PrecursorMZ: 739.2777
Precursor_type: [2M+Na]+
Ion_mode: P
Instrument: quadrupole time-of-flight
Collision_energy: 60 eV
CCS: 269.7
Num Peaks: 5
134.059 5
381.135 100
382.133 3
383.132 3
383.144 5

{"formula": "C20H23ClN2O2", "groups": "amide, aniline nitrogen, benzene ring, piperidine, aryl chloride", "smiles": "CN(CC(=O)N1CCC(Oc2ccccc2Cl)CC1)c1ccccc1", "name": "1-[4-(2-chlorophenoxy)piperidin-1-yl]-2-[methyl(phenyl)amino]ethan-1-one"}
